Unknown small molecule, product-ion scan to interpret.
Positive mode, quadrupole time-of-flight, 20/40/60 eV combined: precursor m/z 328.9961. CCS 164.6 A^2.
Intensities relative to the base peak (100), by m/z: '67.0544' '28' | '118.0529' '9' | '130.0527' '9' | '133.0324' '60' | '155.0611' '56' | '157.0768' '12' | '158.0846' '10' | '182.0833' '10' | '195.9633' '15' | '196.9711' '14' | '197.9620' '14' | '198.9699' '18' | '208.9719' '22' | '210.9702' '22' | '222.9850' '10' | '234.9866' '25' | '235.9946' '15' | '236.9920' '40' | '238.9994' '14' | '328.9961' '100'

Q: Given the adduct [M+H]+, what is the neutral mass? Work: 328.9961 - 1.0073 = 327.9888 Da.
Elemental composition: C12H13BrN2O2S, +2.2 ppm, RDBE 7.
Main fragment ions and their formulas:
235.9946 C10H9BrN2+, loss of C2H5O2S
234.9866 C10H8BrN2+, loss of C2H6O2S
208.9719 C8H6BrN2+, loss of C4H8O2S
196.9711 C7H6BrN2+, loss of C5H8O2S
195.9633 C7H5BrN2+, loss of C5H9O2S
157.0768 C10H9N2+, loss of C2H5BrO2S
155.0611 C10H7N2+, loss of C2H7BrO2S
133.0324 C5H9O2S+, loss of C7H5BrN2
67.0544 C5H7+, loss of C7H7BrN2O2S
The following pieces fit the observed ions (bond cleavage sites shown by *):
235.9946 *CC(*)CNc1ccc(Br)cc1C#N
234.9866 *CC(*)CNc1ccc(Br)cc1C#N
208.9719 *CNc1ccc(Br)cc1C#N
196.9711 *Nc1ccc(Br)cc1C#N
Structure: N#Cc1cc(Br)ccc1NCC1CCCS1(=O)=O (C12H13BrN2O2S).
